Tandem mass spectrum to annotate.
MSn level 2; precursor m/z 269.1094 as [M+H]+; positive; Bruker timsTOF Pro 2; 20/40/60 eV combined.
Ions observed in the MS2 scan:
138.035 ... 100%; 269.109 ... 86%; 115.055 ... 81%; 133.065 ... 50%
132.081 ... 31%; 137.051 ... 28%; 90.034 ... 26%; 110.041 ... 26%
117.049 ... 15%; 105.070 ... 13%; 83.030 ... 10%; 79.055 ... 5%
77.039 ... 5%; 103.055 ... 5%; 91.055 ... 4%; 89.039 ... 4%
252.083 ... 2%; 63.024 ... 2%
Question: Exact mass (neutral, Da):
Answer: 268.1012
Question: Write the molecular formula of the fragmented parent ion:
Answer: C16H14FN2O+
Question: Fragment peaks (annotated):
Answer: 137.051 C7H6FN2+, 133.065 C9H9O+, 132.081 C9H10N+, 115.055 C9H7+, 110.041 C6H5FN+, 105.070 C8H9+, 79.055 C6H7+, 77.039 C6H5+
Question: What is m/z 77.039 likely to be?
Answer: C6H5+
Question: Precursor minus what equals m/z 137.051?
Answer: C9H8O
Question: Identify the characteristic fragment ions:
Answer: 77.039 = phenyl
Question: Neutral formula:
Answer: C16H13FN2O
Question: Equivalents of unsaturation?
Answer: 11
Question: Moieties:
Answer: alcohol, aniline nitrogen, nitrile, benzene ring, aryl fluoride
Question: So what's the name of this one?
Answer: 2-fluoro-6-{[(1R,2S)-2-hydroxy-2,3-dihydro-1H-inden-1-yl]amino}benzonitrile
Question: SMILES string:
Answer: N#Cc1c(F)cccc1NC1c2ccccc2CC1O
